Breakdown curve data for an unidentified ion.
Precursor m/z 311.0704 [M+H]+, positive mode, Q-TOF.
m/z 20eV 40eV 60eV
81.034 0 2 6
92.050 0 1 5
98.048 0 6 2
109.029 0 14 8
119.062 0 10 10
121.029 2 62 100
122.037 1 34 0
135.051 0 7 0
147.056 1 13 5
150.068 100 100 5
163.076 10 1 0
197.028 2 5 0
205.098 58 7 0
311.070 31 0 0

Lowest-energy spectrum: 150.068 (C9H10O2+) on top. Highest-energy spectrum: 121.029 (C7H5O2+) on top.
Question: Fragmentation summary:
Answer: 150.068 C9H10O2+, 122.037 C7H6O2+, 121.029 C7H5O2+, 109.029 C6H5O2+
Question: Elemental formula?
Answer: C13H14N2O5S
Question: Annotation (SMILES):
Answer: Cc1nc(CS(=O)(=O)c2ccc3c(c2)OCCCO3)no1
Question: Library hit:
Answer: 3-[(3,4-dihydro-2H-1,5-benzodioxepine-7-sulfonyl)methyl]-5-methyl-1,2,4-oxadiazole
